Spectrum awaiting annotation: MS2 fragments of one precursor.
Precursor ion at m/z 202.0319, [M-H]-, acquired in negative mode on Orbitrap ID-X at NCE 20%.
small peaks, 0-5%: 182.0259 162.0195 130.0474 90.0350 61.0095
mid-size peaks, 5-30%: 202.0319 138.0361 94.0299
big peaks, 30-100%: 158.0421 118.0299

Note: [M-H]- assumed; M = 202.0319 + 1.0073 = 203.0392 Da.
Searched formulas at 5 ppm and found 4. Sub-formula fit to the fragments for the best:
C5H12Cl2FN3 -0.3 ppm, 43%
C8H7F2NO3 -1.1 ppm, 99%
C11H6FNO2 +4.5 ppm, 44%
The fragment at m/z 158.0421 argues against C11H6FNO2, since only C8H7F2NO3 gives a fit, namely C7H6F2NO-.
Fragment-based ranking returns C8H7F2NO3; error = -1.1 ppm, RDBE = 5.
The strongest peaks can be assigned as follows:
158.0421 C7H6F2NO-, loss of carbon dioxide (CO2)
138.0361 C7H5FNO-, loss of CHFO2
118.0299 C7H4NO-, loss of CH2F2O2
94.0299 C5H4NO-, loss of C3H2F2O2
Fragments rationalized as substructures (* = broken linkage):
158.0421 *c1ccn(CC(F)F)c(=O)c1
94.0299 *c1ccn(*)c(=O)c1
The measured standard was 1-(2,2-difluoroethyl)-2-oxo-1,2-dihydropyridine-4-carboxylic acid (C8H7F2NO3), SMILES O=C(O)c1ccn(CC(F)F)c(=O)c1.
Heads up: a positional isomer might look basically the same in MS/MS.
